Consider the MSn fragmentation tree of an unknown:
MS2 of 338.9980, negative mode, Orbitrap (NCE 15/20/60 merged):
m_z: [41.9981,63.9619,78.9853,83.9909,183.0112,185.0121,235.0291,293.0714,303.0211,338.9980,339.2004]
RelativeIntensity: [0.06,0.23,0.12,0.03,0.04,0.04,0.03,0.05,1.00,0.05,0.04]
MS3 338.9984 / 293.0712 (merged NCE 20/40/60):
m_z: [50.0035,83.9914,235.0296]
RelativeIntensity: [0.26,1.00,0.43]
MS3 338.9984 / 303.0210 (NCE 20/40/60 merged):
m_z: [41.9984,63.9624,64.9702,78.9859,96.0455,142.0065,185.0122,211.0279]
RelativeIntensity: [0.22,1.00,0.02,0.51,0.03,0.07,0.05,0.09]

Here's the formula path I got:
C11H13Cl2N2O4S-, minus ClH gives C11H12ClN2O4S-
Q: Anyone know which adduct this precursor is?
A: [M+Cl]-
Q: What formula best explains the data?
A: C11H13ClN2O4S
Q: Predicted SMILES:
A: COc1ncc(C(=O)NC2CCS(=O)(=O)C2)cc1Cl
